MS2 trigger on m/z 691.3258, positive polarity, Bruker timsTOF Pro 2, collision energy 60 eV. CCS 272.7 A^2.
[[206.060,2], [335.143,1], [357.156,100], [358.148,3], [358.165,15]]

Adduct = [2M+Na]+
Formula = C21H22N2O2
Precursor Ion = C42H44N4NaO4+
Smiles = CCOC1CCN(C(=O)c2ccccc2-c2ccccc2C#N)CC1
